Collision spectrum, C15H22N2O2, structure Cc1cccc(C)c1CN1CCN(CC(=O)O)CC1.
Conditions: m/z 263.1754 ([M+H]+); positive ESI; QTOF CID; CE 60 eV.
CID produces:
strong (>30%): 77.0395 91.0548 119.0861
medium (5-30%): 78.0468 79.0550 93.0705 103.0550 104.0625 115.0547 117.0705
weak (<5%): 65.0395 83.0610
